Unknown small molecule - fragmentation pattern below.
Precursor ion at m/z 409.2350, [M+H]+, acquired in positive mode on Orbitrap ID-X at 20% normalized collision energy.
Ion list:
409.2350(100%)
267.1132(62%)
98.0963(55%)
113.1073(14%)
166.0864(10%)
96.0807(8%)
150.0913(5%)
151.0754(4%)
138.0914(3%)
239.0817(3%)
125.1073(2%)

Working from [M+H]+: M = 409.2350 - 1.0073 = 408.2277 Da.
36 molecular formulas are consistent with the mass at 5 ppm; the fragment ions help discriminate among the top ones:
C14H30ClFN10O +0.2 ppm, 100%
C13H30FN10O2P +0.6 ppm, 100%
C22H28N6O2 +0.9 ppm, 100%
Tied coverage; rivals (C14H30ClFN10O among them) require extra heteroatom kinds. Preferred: C22H28N6O2, +0.9 ppm, RDBE 12.
Explained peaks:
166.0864 C9H12NO2+, loss of C13H17N5
151.0754 C9H11O2+, loss of C13H18N6
150.0913 C9H12NO+, loss of C13H17N5O
138.0914 C8H12NO+, loss of C14H17N5O
113.1073 C6H13N2+, loss of C16H16N4O2
98.0963 C6H12N+, loss of C16H17N5O2
96.0807 C6H10N+, loss of C16H19N5O2
Annotation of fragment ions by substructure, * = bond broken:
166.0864 *NCc1ccc(O*)c(OCC)c1
151.0754 *Cc1ccc(O*)c(OCC)c1
150.0913 *NCc1ccc(*)c(OCC)c1
113.1073 *NCC1CCNCC1
Record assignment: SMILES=CCOc1cc(CNCC2CCNCC2)ccc1Oc1nnnn1-c1ccccc1; formula=C22H28N6O2
